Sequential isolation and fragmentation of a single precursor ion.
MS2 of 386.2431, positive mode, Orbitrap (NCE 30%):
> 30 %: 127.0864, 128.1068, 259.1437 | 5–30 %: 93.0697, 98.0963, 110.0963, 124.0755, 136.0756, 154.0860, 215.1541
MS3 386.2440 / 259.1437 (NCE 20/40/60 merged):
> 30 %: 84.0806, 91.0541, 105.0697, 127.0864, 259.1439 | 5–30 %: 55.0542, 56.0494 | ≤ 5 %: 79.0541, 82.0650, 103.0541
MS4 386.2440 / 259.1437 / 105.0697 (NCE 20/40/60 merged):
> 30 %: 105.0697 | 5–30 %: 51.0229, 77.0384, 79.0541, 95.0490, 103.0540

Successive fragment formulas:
C22H32N3O3+, minus C7H13NO gives C15H19N2O2+, minus C7H10N2O2 gives C8H9+
ADDUCT: [M+H]+
FORMULA: C22H31N3O3
SMILES: c1cccc(CCC(=O)N2CCC(NC(=O)N3CCC4(CCO4)CC3)CC2)c1
